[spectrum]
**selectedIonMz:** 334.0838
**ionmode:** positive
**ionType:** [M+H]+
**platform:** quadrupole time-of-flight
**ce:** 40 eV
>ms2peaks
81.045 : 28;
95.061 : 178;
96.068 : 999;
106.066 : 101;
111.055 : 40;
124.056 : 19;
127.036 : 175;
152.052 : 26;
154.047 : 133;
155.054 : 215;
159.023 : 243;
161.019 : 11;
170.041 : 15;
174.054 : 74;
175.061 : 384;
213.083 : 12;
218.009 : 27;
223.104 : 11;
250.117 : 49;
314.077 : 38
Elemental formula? C13H14F3N3O2S
Structural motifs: aniline nitrogen; sulfonamide; benzene ring; pyrazole; trifluoromethyl
Molecular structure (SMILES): Cc1ccc(C(F)(F)F)cc1NS(=O)(=O)c1c(C)n[nH]c1C
